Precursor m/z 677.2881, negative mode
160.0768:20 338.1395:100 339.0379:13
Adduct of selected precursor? [2M-H]-. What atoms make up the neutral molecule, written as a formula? C20H21NO4. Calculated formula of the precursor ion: C40H41N2O8-. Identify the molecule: 3-[(2,3-dihydro-1H-inden-4-yl)formamido]-3-(3-methoxyphenyl)propanoic acid. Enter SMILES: COc1cccc(C(CC(=O)O)NC(=O)c2cccc3c2CCC3)c1. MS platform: Bruker timsTOF Pro 2. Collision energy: stepped 20/40/60 eV. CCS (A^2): 250.5.
